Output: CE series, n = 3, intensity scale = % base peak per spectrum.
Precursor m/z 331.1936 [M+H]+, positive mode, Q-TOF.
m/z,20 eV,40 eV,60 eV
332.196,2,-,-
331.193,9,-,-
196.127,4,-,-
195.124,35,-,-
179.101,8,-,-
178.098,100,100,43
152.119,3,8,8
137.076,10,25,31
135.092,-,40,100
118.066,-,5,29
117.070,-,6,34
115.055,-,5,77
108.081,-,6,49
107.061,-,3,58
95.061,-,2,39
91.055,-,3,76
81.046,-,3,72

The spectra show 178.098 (C9H12N3O+) as the strongest signal at low energy, with 135.092 (C8H11N2+) taking its place at high energy.
Question: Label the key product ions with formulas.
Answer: 195.124 C9H15N4O+; 178.098 C9H12N3O+; 137.076 C9H10F+; 135.092 C8H11N2+; 117.070 C9H9+; 115.055 C9H7+; 108.081 C7H10N+; 107.061 C6H7N2+
Question: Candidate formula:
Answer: C18H23FN4O
Question: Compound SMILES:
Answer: Cc1ccc(C(C)NC(=O)N2CCC(c3c[nH]cn3)CC2)cc1F
